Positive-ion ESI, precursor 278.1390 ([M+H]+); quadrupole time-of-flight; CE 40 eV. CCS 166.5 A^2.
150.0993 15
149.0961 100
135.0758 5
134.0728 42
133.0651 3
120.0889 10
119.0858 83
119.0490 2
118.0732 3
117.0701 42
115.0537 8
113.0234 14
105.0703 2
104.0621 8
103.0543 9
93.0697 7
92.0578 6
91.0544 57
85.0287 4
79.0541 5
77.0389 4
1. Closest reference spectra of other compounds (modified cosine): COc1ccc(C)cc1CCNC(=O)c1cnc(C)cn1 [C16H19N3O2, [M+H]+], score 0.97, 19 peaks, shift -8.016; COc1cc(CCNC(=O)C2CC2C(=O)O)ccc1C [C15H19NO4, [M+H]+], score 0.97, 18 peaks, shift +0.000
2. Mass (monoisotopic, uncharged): 277.1314
3. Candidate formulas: C15H19NO4 (+1.1 ppm), C8H16F5N5 (-3.1 ppm), C10H19F4NO3 (+5.8 ppm), C13H16FN5O (-7.8 ppm); 15 CHNOPSFCl formulas within 10 ppm
4. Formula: C15H19NO4
5. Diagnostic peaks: 91.0544 = benzyl/tropylium, 77.0389 = phenyl
6. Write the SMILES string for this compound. COc1ccc(C)cc1CCNC(=O)C1CC1C(=O)O
7. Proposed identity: 2-{[2-(2-methoxy-5-methylphenyl)ethyl]carbamoyl}cyclopropane-1-carboxylic acid
